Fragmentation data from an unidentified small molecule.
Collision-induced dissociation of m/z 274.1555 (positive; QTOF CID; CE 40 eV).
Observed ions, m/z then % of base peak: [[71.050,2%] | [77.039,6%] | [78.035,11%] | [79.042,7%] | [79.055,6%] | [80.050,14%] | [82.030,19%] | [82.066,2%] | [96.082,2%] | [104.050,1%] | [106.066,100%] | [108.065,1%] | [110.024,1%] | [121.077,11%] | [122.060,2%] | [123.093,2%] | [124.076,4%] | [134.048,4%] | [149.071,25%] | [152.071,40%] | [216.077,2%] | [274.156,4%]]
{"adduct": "[M+H]+", "neutral_mass": "273.1477", "precursor_ion": "C15H20N3O2+", "fragments": "152.071 C8H10NO2+; 149.071 C8H9N2O+; 121.077 C7H9N2+; 106.066 C7H8N+; 82.030 C4H4NO+; 80.050 C5H6N+; 79.042 C5H5N+; 78.035 C5H4N+", "formula": "C15H19N3O2", "rdbe": "8", "groups": "amide; pyridine", "smiles": "Cc1noc(C(C)C)c1C(=O)NC(C)c1cccnc1"}
